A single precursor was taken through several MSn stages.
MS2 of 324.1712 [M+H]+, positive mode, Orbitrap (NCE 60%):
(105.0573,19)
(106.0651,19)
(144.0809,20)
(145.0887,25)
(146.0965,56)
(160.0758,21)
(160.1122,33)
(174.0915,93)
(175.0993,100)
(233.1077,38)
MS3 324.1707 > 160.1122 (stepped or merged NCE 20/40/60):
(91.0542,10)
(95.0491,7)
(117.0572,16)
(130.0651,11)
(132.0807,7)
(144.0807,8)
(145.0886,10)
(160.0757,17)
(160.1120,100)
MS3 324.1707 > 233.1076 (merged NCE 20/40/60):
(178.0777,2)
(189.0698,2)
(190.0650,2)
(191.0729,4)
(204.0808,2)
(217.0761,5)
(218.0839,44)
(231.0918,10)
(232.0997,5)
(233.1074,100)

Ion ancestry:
C19H22N3O2+ -(C8H8N2O2)-> C11H14N+
C19H22N3O2+ -(C3H9NO2)-> C16H13N2+
{"formula": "C19H21N3O2", "smiles": "Cc1ccc(NC2CCCN(c3ccccc3)C2=O)cc1C(N)=O"}
